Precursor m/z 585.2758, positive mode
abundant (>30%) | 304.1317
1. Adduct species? [2M+Na]+
2. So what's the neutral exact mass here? 281.1427
3. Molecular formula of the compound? C15H20FNO3
4. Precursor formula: C30H40F2N2NaO6+
5. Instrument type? Bruker timsTOF Pro 2
6. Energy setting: 20 eV
7. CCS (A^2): 242.4
